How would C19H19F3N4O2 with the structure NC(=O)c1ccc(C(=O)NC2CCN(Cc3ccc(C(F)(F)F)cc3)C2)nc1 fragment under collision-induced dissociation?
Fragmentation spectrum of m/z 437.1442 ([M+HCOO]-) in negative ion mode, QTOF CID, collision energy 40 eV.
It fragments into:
strong (>30%): 121.040 [C6H5N2O-]
medium (5-30%): 269.088 348.132 [C18H17F3N3O-] 351.125 [C19H16FN4O2-] 391.137 [C19H18F3N4O2-] 392.143
weak (<5%): 186.053 [C9H7F3N-] 328.126 [C18H16F2N3O-]
